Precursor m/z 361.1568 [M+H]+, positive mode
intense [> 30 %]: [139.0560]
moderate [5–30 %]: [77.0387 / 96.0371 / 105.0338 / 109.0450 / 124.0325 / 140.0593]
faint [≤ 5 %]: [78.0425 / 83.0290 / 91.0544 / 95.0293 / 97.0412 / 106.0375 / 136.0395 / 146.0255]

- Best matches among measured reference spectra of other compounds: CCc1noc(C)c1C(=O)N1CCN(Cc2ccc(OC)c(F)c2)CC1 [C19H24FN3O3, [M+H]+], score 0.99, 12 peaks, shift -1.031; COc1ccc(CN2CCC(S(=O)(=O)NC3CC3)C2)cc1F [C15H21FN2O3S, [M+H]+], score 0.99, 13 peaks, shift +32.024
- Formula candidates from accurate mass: C16H22F2N2O5 (-0.4 ppm), C19H21FN2O4 (+2.7 ppm), C13H26F2N2O5S (-9.8 ppm); 86 CHNOPSFCl formulas within 10 ppm
- Empirical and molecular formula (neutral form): C19H21FN2O4
- Telltale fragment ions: 109.0450 = fluorobenzyl; 105.0338 = benzoyl; 91.0544 = benzyl/tropylium; 77.0387 = phenyl
- Detected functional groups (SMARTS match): amide; methoxy; carbamate; benzene ring; aryl fluoride
- SMILES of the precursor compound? CCOC(=O)Nc1cccc(C(=O)N(C)Cc2ccc(OC)c(F)c2)c1
- What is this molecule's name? ethyl N-(3-{[(3-fluoro-4-methoxyphenyl)methyl](methyl)carbamoyl}phenyl)carbamate
- Instrument: Bruker timsTOF Pro 2
- Collision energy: 60 eV
- Collision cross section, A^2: 190.1
